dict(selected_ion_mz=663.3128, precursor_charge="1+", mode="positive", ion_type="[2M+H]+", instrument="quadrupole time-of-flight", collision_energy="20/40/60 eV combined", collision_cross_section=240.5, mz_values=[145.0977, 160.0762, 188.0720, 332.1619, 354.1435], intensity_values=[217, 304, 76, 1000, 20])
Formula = C17H21N3O4
Precursor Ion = C34H43N6O8+
Fragments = 332.1619 C17H22N3O4+; 160.0762 C10H10NO+; 145.0977 C6H13N2O2+
Smiles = CNC(=O)C1CN(C(=O)Cc2c[nH]c3cccc(OC)c23)CCO1
